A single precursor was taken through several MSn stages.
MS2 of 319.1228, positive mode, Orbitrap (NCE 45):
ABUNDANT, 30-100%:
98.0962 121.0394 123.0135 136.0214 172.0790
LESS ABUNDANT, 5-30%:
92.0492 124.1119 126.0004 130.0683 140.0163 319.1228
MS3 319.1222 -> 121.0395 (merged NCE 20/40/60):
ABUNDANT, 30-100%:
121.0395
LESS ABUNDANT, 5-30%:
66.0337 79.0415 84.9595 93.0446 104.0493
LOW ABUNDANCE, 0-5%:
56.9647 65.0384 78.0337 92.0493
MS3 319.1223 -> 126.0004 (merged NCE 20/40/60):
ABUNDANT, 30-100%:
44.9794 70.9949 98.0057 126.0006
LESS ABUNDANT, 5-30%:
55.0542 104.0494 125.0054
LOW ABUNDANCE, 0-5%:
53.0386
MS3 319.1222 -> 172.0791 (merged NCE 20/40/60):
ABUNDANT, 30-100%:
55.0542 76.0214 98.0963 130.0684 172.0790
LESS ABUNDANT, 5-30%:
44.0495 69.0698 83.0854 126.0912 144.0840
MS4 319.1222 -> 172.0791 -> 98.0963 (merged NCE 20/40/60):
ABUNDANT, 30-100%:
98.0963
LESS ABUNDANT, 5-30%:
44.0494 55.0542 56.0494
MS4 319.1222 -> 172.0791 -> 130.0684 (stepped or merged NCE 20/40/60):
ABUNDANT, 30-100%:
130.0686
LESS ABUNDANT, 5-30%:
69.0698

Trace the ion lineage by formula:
C15H19N4O2S+ -(C7H5N3O)-> C8H14NOS+ -(C2H2OS)-> C6H12N+
C15H19N4O2S+ -(C7H5N3O)-> C8H14NOS+ -(C2H2O)-> C6H12NS+
adduct: [M+H]+
formula: C15H18N4O2S
smiles: c1cc(-c2nnc(SCC(=O)N3CCCCCC3)o2)ccn1
